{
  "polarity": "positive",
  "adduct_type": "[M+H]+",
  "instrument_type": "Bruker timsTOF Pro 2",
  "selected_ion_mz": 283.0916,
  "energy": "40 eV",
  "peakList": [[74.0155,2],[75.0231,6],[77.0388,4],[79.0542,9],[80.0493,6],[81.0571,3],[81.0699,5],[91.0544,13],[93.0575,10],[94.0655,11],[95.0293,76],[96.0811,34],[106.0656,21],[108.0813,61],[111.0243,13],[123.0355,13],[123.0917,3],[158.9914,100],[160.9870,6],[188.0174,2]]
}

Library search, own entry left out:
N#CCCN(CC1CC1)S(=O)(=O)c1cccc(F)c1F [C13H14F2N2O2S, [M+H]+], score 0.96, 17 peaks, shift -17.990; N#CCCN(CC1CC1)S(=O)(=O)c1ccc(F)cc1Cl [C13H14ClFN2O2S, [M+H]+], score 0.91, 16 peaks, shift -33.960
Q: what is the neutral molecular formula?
C13H15FN2O2S
Fragment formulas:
158.9914 C6H4FO2S+, 108.0813 C7H10N+, 106.0656 C7H8N+, 96.0811 C6H10N+, 95.0293 C6H4F+
What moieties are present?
nitrile; sulfonamide; benzene ring; aryl fluoride
Give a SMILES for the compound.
C(#N)CCN(CC1CC1)S(=O)(=O)c1ccccc1F
